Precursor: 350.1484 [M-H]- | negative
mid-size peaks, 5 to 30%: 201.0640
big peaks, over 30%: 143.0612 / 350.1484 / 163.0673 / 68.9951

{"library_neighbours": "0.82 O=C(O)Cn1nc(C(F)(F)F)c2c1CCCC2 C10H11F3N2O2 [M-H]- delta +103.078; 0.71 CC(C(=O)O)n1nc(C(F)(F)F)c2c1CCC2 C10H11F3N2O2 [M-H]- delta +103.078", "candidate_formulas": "C18H20F3N3O (-0.5 ppm), C20H24ClF2N (-2.4 ppm), C9H23F2N5O7 (-2.5 ppm), C15H30ClN3S2 (-3.7 ppm), C13H23F2N5O2S (+4.6 ppm); 23 CHNOPSFCl formulas within 5 ppm", "formula": "C18H20F3N3O", "fragments": "201.0640 C9H8F3N2-, 163.0673 C9H8FN2-, 143.0612 C9H7N2-, 68.9951 CF3-", "smiles": "O=C(Cn1nc(C(F)(F)F)c2c1CCCC2)NCCc1ccccc1", "instrument": "Orbitrap ID-X, MSn scans merged into one pseudo-MS2", "collision_energy": "NCE 20/40/60 merged"}
